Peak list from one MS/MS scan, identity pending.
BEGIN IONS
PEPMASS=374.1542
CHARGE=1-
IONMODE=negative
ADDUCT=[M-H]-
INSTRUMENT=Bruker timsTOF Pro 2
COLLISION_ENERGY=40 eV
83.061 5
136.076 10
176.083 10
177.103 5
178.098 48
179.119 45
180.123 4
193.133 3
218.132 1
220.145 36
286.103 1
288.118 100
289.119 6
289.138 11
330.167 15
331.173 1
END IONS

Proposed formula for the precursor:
C19H24N3O3S-
Peak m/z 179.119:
C10H15N2O-
Which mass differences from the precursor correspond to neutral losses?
CO2 (carbon dioxide) to 330.167
Which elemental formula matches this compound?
C19H25N3O3S
Sum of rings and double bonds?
9
Which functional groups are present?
carboxylic acid; tertiary amine; pyrrolidine; thiophene
What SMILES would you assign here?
Cc1sc(C(=O)O)cc1CN1CC2CCCC2(c2nc(C(C)C)no2)C1
